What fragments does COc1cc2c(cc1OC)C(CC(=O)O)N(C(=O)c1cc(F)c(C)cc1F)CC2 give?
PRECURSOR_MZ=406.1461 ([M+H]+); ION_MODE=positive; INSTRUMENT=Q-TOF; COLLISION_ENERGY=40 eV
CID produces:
- over 30%: 155.0303 [C8H5F2O+]
- 5 to 30%: 158.0721 [C11H10O+] 174.0679 [C11H10O2+] 189.0906 [C12H13O2+] 203.0651 217.0857 [C13H13O3+]
- up to 5%: 129.0708 172.0582 [C8H8F2NO+]
Collision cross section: 195.8
